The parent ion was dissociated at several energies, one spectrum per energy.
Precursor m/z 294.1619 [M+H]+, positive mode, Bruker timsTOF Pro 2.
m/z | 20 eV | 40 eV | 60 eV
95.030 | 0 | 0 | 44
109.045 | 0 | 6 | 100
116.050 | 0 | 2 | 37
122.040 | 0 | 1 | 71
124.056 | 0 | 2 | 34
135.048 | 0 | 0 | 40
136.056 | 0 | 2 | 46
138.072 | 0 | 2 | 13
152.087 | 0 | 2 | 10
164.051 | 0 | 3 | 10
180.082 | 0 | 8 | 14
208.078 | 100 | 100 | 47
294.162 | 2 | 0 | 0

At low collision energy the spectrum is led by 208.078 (C11H11FNO2+); at high energy, 109.045 (C7H6F+) takes over.
Can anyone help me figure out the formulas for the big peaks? 208.078 C11H11FNO2+, 180.082 C10H11FNO+, 152.087 C9H11FN+, 138.072 C8H9FN+, 136.056 C8H7FN+, 135.048 C8H6FN+, 124.056 C7H7FN+, 122.040 C7H5FN+. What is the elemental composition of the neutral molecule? C15H20FN3O2. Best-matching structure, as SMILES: C1COCCN1c1ccc(C(=O)N2CCNCC2)cc1F.
